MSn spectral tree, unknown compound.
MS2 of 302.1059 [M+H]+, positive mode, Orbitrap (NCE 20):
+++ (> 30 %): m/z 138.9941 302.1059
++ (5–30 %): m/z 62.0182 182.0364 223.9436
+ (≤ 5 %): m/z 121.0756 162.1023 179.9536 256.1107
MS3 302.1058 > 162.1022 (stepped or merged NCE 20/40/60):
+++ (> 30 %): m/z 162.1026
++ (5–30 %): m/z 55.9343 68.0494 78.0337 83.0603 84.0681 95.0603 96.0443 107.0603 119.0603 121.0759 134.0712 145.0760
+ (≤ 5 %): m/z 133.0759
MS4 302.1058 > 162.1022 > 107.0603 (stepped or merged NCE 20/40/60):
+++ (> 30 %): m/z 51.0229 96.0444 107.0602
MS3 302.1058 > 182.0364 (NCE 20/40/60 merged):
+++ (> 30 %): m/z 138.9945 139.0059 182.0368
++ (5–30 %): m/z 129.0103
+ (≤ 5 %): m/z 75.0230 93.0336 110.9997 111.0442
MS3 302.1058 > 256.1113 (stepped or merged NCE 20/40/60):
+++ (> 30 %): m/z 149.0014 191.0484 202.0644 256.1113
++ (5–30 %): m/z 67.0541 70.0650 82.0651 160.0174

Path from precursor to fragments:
C16H17ClN3O+ -(C7H5ClO)-> C9H12N3+ -(C3H5N)-> C6H7N2+
C16H17ClN3O+ -(C7H8N2)-> C9H9ClNO+
{"formula": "C16H16ClN3O", "smiles": "O=C(c1ccccc1Cl)N1CCN(c2ccccn2)CC1"}
